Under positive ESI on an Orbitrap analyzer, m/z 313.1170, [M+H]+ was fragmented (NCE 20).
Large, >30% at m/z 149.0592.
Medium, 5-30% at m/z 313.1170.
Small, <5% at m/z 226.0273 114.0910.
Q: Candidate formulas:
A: C10H18F6N2S (+0.8 ppm), C10H21N2O7P (+3.5 ppm), C9H17F5N2O4 (-3.6 ppm), C17H16N2O4 (-4.1 ppm); 26 CHNOPSFCl formulas within 5 ppm
Q: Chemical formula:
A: C17H16N2O4
Q: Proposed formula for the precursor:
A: C17H17N2O4+
Q: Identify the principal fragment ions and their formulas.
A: 149.0592 C9H9O2+
Q: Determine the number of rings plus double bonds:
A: 11
Q: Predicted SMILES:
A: COc1c(C)cccc1C(=O)Nc1ccc2c(c1)NC(=O)CO2
Q: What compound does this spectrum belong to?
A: 2-methoxy-3-methyl-N-(3-oxo-3,4-dihydro-2H-1,4-benzoxazin-6-yl)benzamide
